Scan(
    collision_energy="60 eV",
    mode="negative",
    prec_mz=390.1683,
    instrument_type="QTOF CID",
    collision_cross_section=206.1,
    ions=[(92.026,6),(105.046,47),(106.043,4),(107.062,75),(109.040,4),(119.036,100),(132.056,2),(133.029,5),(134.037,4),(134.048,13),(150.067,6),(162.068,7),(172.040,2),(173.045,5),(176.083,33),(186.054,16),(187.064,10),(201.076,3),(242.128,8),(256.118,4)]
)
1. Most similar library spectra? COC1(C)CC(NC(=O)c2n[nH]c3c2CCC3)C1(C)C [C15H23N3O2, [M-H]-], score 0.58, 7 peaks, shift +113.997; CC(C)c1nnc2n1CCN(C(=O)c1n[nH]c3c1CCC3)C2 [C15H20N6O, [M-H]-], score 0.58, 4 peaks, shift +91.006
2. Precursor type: [M-H]-
3. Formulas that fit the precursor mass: C20H21N7O2 (-0.2 ppm), C25H26FNS (-3.6 ppm), C17H30ClF4NS (+8.2 ppm); 91 CHNOPSFCl formulas within 10 ppm
4. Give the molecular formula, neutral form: C20H21N7O2
5. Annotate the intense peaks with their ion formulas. 242.128 C14H16N3O-, 187.064 C9H7N4O-, 176.083 C9H10N3O-, 162.068 C8H8N3O-, 150.067 C7H8N3O-, 119.036 C5H3N4-, 107.062 C6H7N2-, 105.046 C6H5N2-
6. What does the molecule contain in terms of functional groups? amide, pyrrolidine, pyrazole
7. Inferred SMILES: O=C(c1n[nH]c2c1CCC2)N1CC2CCCC2(c2nc(-c3cnccn3)no2)C1
